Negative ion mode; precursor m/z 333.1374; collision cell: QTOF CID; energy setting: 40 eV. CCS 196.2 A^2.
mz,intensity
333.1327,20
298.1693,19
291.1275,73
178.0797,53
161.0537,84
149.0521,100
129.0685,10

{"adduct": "[M-H]-", "neutral_mass": "334.1441", "formula": "C16H19FN4O3", "neutral_losses": "C2H2O (ketene) to 291.1275", "smiles": "CC(=O)N1CC(O)CC1C(=O)NCCc1nc2cc(F)ccc2[nH]1"}
